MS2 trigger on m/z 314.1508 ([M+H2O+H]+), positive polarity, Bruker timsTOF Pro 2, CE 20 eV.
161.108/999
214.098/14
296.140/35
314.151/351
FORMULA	C17H17N3O2
SMILES	Oc1ccc2nc(CN3CCC(c4cccnc4)C3)oc2c1
NAME	2-{[3-(pyridin-3-yl)pyrrolidin-1-yl]methyl}-1,3-benzoxazol-6-ol
